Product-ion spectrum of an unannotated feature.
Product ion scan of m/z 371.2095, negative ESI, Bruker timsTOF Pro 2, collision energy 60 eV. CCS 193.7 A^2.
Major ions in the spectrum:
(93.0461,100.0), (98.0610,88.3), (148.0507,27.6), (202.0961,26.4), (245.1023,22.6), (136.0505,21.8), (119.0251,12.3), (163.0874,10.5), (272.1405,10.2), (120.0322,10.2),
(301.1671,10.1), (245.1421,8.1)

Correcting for [M-H]-, the parent compound comes out at 371.2095 + 1.0073 = 372.2168 Da.
For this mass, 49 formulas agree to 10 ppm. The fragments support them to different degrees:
C13H28N10OS -0.1 ppm, 93%
C20H28N4O3 +1.7 ppm, 100%
C14H29N8O2P +4.5 ppm, 100%
C13H25FN10O2 +5.9 ppm, 100%
Parsimony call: C20H28N4O3 (+1.7 ppm, RDBE 9) beats C14H29N8O2P, which covers the fragments equally but needs more heteroatom kinds.
Consistent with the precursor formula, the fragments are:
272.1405 C15H18N3O2-, loss of C5H9NO
245.1023 C12H13N4O2-, loss of C8H14O
163.0874 C9H11N2O-, loss of C11H16N2O2
148.0507 C7H6N3O-, loss of C13H21NO2
136.0505 C6H6N3O-, loss of C14H21NO2
120.0322 C6H4N2O-, loss of C14H23N2O2
119.0251 C6H3N2O-, loss of C14H24N2O2
98.0610 C5H8NO-, loss of C15H19N3O2
93.0461 C5H5N2-, loss of C15H22N2O3
The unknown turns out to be 2-methyl-N-(4-{2-oxo-[1,4'-bipiperidine]-1'-carbonyl}pyridin-2-yl)propanamide; its formula is C20H28N4O3 and its SMILES is CC(C)C(=O)Nc1cc(C(=O)N2CCC(N3CCCCC3=O)CC2)ccn1.
